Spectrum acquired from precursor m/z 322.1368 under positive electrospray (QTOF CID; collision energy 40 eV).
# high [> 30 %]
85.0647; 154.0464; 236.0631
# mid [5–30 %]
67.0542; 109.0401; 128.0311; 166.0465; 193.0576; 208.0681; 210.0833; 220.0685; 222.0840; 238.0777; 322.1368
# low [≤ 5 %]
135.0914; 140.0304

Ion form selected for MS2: [M+H]+. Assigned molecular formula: C16H17F2N3O2. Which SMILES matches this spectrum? Cc1c(NC(=O)C2(C)CCOC2)cnn1-c1ccc(F)cc1F. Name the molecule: N-[1-(2,4-difluorophenyl)-5-methyl-1H-pyrazol-4-yl]-3-methyloxolane-3-carboxamide.
